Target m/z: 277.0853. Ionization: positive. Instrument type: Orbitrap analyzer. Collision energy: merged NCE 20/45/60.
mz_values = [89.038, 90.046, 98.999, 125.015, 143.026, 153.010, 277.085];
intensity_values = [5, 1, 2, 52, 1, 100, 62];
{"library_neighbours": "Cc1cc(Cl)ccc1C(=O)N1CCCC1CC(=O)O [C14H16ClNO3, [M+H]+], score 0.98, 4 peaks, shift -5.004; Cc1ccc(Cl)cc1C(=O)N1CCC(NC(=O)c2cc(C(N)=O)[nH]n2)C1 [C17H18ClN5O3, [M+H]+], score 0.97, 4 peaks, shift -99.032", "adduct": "[M+H]+", "formula": "C13H13ClN4O", "diagnostic_ions": "125.015 = chlorobenzyl", "groups": "amide; benzene ring; aryl chloride", "smiles": "C1Cn2cnnc2CN1C(=O)c1cccc(C)c1Cl"}
